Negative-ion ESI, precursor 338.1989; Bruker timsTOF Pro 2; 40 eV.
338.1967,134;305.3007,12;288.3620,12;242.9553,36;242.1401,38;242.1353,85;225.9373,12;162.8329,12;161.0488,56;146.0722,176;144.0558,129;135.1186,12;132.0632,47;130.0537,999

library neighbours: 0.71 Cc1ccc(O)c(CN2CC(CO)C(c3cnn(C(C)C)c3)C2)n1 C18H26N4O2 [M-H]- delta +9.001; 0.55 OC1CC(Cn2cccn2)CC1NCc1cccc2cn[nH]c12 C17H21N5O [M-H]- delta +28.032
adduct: [M-H]-
formula: C19H25N5O
precursor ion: C19H24N5O-
fragments: 242.1401 C13H16N5-, 146.0722 C8H8N3-, 144.0558 C8H6N3-, 130.0537 C8H6N2-
smiles: c1cc2cn[nH]c2cc1CNC(c1nccn1CC)C1CCOCC1
name: [(1-ethyl-1H-imidazol-2-yl)(oxan-4-yl)methyl][(1H-indazol-6-yl)methyl]amine
